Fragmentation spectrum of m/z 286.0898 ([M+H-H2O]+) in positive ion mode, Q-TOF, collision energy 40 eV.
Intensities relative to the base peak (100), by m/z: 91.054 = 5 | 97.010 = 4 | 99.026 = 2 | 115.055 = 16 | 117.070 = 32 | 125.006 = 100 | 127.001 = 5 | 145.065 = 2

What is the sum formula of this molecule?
C16H17NO3S
Interpreted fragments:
125.006 C6H5OS+, 117.070 C9H9+, 115.055 C9H7+, 97.010 C5H5S+, 91.054 C7H7+
Structural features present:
carboxylic acid, amide, benzene ring, thiophene
Propose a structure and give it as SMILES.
Cc1ccc(C(=O)NCC(Cc2ccccc2)C(=O)O)s1
